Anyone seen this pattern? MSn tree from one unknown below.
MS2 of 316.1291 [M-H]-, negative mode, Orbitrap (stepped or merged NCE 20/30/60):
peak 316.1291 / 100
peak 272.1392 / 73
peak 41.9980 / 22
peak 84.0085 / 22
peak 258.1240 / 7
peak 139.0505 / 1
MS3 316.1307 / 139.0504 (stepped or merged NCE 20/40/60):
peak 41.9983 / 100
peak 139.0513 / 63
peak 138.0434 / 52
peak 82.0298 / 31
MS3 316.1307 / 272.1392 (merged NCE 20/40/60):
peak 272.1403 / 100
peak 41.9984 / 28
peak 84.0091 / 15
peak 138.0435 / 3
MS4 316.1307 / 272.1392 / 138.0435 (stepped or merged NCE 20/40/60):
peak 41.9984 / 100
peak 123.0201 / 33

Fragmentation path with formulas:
C16H18N3O4-, minus C10H11NO2 gives C6H7N2O2-
C16H18N3O4-, minus CO2 gives C15H18N3O2-, minus C9H12N gives C6H6N2O2-
FORMULA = C16H19N3O4
SMILES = O=C1N(CC(=O)O)C(=O)NC12CCN(Cc1ccccc1)CC2
